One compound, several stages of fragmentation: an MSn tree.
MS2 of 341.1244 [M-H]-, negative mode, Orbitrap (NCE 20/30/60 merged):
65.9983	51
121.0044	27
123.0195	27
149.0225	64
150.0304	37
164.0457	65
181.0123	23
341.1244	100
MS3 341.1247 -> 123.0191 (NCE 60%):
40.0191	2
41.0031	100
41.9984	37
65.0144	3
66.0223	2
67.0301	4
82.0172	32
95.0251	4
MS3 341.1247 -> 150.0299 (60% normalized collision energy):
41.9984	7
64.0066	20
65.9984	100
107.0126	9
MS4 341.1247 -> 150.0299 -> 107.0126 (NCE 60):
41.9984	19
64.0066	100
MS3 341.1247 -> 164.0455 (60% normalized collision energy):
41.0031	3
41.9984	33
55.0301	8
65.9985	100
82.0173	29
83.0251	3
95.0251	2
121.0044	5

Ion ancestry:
C17H17N4O4- -(C11H13NO2)-> C6H4N3O2- -(C2H3O)-> C4HN3O-
C17H17N4O4- -(C10H11NO2)-> C7H6N3O2-
Give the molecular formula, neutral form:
C17H18N4O4
Structure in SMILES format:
CCOc1ccc(CNC(=O)Cn2cnc3onc(C)c3c2=O)cc1
Which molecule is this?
N-[(4-ETHOXYPHENYL)METHYL]-2-{3-METHYL-4-OXO-4H,5H-[1,2]OXAZOLO[5,4-D]PYRIMIDIN-5-YL}ACETAMIDE
